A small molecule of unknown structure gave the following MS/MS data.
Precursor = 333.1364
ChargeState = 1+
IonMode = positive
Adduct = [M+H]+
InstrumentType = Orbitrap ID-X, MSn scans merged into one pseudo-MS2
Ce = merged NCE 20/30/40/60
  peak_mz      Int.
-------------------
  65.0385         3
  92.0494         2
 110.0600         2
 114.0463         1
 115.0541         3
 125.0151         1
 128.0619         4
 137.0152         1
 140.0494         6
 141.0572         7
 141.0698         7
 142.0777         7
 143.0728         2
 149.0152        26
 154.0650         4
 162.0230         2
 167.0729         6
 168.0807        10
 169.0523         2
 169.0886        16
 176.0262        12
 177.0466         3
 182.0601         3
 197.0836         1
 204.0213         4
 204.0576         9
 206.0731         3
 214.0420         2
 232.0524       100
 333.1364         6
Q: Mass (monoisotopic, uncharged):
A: 332.1292
Q: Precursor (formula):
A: C18H22ClN2O2+
Q: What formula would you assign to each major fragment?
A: 232.0524 C13H11ClNO+; 204.0576 C12H11ClN+; 176.0262 C10H7ClN+; 169.0886 C12H11N+; 168.0807 C12H10N+
Q: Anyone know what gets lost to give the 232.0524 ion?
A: C5H11NO
Q: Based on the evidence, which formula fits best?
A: C18H21ClN2O2
Q: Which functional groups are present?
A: amide; benzene ring; aryl chloride
Q: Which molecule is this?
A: 4-(4-CHLOROPHENYL)-1-ETHYL-N-[(OXOLAN-2-YL)METHYL]-1H-PYRROLE-2-CARBOXAMIDE
Q: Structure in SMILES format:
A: CCn1cc(-c2ccc(Cl)cc2)cc1C(=O)NCC1CCCO1
